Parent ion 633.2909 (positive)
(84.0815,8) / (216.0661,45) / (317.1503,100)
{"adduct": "[2M+H]+", "formula": "C17H20N2O4", "fragments": "317.1503 C17H21N2O4+; 216.0661 C12H10NO3+; 84.0815 C5H10N+", "smiles": "O=C1CC(Cc2ccc(C(=O)N3CCCC3CO)cc2)C(=O)N1", "instrument": "Bruker timsTOF Pro 2", "collision_energy": "20/40/60 eV combined", "ccs": "233.3"}
